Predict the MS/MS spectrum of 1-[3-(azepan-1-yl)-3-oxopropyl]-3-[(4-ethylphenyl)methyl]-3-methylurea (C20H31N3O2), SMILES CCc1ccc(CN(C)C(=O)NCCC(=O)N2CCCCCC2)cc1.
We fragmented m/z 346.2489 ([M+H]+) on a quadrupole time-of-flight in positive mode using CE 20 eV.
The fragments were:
119.0860, 22; 150.1281, 51; 197.1290, 100; 247.1448, 24; 289.2286, 7; 346.2503, 23
Ion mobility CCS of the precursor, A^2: 190.5
